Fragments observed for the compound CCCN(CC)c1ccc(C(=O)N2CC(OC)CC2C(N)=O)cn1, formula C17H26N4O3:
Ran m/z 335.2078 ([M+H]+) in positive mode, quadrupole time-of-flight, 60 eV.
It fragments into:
78.0345(11) 86.0973(11) 93.0460(38) 94.0659(22) 106.0530(6) 108.0815(4) 121.0407(24) 121.0776(13) 133.0769(4) 134.0850(35) 136.1131(3) 147.0560(4) 148.1003(6) 149.0720(100) 163.0877(25) 191.1189(53)
